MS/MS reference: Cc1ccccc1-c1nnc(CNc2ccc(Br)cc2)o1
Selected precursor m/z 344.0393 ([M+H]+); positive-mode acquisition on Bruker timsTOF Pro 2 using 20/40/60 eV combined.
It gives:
91.054 21 = C7H7+ | 104.050 18 = C7H6N+ | 105.058 22 = C7H7N+ | 119.050 44 | 161.072 100 = C9H9N2O+ | 183.976 64 = C7H7BrN+
Ion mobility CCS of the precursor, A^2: 172.8
